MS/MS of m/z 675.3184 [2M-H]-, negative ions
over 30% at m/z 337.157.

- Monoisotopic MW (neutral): 338.1630
- Which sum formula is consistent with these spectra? C20H22N2O3
- Main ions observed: 337.157 C20H21N2O3-
- MS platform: Bruker timsTOF Pro 2
- Which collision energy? 20 eV
- Collision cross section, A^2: 253.8
